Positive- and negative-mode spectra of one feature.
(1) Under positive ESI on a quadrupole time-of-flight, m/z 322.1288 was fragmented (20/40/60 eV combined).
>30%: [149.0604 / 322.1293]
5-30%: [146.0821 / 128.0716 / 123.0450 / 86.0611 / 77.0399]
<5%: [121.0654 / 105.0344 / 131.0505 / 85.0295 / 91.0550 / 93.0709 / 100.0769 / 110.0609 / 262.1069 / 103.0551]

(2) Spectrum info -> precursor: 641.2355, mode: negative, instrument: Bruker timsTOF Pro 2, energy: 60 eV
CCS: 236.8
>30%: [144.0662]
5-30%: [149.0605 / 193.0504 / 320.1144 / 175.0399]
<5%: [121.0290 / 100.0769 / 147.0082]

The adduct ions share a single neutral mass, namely 321.1215 from 322.1288 as [M+H]+, 321.1214 from 641.2355 as [2M-H]-.
What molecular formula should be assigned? C16H19NO6. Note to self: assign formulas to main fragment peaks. from the [2M-H]- precursor, 320.1144 C16H18NO6-, 193.0504 C10H9O4-, 175.0399 C10H7O3-, 149.0605 C9H9O2-, 144.0662 C6H10NO3-. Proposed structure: O=C(O)CC1CN(C(=O)Cc2ccc3c(c2)OCCO3)CCO1.
